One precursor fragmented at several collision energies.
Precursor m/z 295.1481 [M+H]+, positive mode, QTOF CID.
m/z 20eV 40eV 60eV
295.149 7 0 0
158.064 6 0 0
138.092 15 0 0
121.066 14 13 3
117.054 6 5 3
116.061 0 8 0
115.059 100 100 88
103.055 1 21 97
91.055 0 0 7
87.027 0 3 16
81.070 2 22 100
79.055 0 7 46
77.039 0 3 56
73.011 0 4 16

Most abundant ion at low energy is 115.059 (C6H11S+); at high energy it is 81.070 (C6H9+).
fragments	138.092 C8H12NO+, 121.066 C8H9O+, 115.059 C6H11S+, 103.055 C8H7+, 87.027 C4H7S+, 81.070 C6H9+, 79.055 C6H7+, 77.039 C6H5+
formula	C15H22N2O2S
smiles	CC1(CNC(=O)NC(CO)c2ccccc2)CCCS1
